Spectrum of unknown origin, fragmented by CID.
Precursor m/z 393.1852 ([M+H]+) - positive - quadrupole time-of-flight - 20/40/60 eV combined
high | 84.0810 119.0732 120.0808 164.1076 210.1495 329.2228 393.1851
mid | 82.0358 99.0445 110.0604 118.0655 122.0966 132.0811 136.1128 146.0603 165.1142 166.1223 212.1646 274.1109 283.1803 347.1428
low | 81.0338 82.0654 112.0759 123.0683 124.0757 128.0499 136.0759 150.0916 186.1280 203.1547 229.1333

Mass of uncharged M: 392.1770. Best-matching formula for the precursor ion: C20H29N2O4S+. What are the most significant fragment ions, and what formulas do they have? 210.1495 C12H20NO2+, 119.0732 C8H9N+, 84.0810 C5H10N+. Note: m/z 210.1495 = C12H20NO2+. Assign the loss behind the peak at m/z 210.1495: C8H9NO2S. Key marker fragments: 84.0810 = tetrahydropyridinium (piperidine type). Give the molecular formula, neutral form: C20H28N2O4S. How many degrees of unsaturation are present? 8. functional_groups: amide; aniline nitrogen; sulfonamide; benzene ring; piperidine. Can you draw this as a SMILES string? C1(C(=O)N2CCCC(S(=O)(=O)N3CCc4ccccc43)C2)CC(OCC)C1.
